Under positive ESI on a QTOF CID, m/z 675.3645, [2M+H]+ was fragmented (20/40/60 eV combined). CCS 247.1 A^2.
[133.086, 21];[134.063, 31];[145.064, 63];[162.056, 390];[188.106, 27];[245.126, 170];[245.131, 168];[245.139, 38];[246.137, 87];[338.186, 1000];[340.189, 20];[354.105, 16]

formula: C20H23N3O2
fragments: 338.186 C20H24N3O2+; 162.056 C9H8NO2+; 145.064 C10H9O+
name: N-methyl-3-[3-(phenylamino)piperidine-1-carbonyl]benzamide
smiles: CNC(=O)c1cccc(C(=O)N2CCCC(Nc3ccccc3)C2)c1
